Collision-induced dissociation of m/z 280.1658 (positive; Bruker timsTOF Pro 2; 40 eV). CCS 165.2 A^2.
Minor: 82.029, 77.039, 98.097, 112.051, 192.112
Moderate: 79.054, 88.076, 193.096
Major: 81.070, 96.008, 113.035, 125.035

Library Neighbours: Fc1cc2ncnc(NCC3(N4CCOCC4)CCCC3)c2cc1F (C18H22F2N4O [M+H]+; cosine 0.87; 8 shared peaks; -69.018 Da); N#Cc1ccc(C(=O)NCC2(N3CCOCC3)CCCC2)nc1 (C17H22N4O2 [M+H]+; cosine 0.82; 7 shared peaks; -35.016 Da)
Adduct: [M+H]+
Neutral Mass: 279.1583
Candidate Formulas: C14H21N3O3 (+0.8 ppm), C12H23F2N3S (+1.6 ppm), C14H24ClF2N (+7.1 ppm), C12H18FN7 (-8.1 ppm), C12H20F3N3O (+9.6 ppm); 11 CHNOPSFCl formulas within 10 ppm
Formula: C14H21N3O3
Fragments: 193.096 C10H13N2O2+; 125.035 C5H5N2O2+; 113.035 C4H5N2O2+; 96.008 C4H2NO2+; 88.076 C4H10NO+; 81.070 C6H9+; 79.054 C6H7+; 77.039 C6H5+
Smiles: CCCC(=O)NC1(CNC(=O)c2ccon2)CCCC1
